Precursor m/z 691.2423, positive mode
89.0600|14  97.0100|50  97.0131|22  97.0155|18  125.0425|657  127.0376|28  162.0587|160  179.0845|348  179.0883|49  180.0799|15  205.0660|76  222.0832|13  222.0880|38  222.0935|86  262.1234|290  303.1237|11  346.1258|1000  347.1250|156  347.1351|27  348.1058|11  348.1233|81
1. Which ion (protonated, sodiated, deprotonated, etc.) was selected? [2M+H]+
2. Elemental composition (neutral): C14H23N3O3S2
3. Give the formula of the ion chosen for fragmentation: C28H47N6O6S4+
4. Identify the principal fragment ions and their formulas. 222.0935 C12H16NOS+, 179.0845 C6H15N2O2S+, 162.0587 C6H12NO2S+, 125.0425 C7H9S+, 97.0100 C5H5S+
5. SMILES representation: CCC(NC(=O)NC1CCN(S(C)(=O)=O)CC1)c1cccs1
6. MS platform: Bruker timsTOF Pro 2
7. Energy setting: 20/40/60 eV combined
8. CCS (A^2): 256.3
